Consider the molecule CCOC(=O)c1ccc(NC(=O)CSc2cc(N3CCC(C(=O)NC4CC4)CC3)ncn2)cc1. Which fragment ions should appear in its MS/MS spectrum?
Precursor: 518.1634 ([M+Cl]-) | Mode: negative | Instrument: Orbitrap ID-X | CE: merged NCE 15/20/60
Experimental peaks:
(109.0509 14),(126.0121 21),(135.0302 40),(140.0276 32),(166.0066 40),(181.0313 38),(193.0311 12),(257.1027 42),(277.1108 16),(317.1052 12),(482.1850 100) [C24H28N5O4S-],(518.1608 12)
